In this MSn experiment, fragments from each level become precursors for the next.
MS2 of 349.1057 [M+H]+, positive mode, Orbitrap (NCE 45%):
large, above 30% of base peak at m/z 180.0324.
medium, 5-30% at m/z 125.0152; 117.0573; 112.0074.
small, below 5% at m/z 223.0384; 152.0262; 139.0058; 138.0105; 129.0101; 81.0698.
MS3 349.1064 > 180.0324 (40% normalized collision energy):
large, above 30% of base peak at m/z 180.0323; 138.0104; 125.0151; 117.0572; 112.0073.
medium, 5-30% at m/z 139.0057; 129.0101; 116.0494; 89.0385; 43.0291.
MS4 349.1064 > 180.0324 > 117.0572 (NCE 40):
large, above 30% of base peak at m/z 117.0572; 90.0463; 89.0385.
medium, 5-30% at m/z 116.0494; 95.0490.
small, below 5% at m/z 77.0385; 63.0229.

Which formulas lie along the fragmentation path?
C16H18ClN4O3+ -(C8H11NO3)-> C8H7ClN3+ -(ClN2)-> C8H7N+
Formula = C16H17ClN4O3
Smiles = O=C(NC1CCC(C(=O)O)CC1)c1cnnn1-c1ccccc1Cl
